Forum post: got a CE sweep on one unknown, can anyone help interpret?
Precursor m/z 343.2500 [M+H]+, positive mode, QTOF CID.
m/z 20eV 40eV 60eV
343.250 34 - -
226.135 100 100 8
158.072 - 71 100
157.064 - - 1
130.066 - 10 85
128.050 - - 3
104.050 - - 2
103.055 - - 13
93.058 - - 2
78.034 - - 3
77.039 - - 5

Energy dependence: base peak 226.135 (C14H16N3+) at low CE -> 158.072 (C9H8N3+) at high CE.
- Which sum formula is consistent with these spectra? C20H30N4O
- Give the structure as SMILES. CC(C)C(C)(O)CNCc1cn(C2CCCC2)nc1-c1ccccn1
